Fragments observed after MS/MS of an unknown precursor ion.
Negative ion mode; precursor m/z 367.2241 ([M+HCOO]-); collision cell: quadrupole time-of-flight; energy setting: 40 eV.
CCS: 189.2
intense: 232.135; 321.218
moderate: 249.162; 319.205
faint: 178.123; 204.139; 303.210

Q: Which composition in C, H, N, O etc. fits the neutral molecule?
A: C18H30N2O3
Q: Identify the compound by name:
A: 2-[(adamantan-1-yl)formamido]-N-(1-hydroxy-2-methylpropan-2-yl)propanamide
Q: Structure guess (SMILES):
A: C(O)C(C)(C)NC(=O)C(C)NC(=O)C12CC3CC(CC(C3)C1)C2
